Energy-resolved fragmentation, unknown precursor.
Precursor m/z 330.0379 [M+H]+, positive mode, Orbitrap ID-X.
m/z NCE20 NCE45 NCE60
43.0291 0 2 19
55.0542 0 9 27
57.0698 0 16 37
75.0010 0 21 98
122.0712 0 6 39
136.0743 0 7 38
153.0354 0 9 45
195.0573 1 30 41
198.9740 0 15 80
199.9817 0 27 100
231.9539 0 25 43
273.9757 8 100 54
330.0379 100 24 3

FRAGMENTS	273.9757 C7H9BrN5S+; 195.0573 C7H9N5S+; 57.0698 C4H9+; 55.0542 C4H7+
FORMULA	C11H16BrN5S
SMILES	Cc1c(Br)c(-c2nnc(NCC(C)C)s2)nn1C
NAME	N-[5-(4-bromo-1,5-dimethyl-1H-pyrazol-3-yl)-1,3,4-thiadiazol-2-yl]-N-isobutylamine
